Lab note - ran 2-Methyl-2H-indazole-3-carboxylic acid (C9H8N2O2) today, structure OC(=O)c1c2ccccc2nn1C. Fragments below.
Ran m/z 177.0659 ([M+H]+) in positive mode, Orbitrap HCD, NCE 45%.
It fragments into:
92.049=100
65.038=68
118.052=26 C7H6N2+
133.076=16 C8H9N2+
132.068=13 C8H8N2+
86.003=6
177.066=6 C9H9N2O2+
106.065=4
131.060=4 C8H7N2+
110.060=3
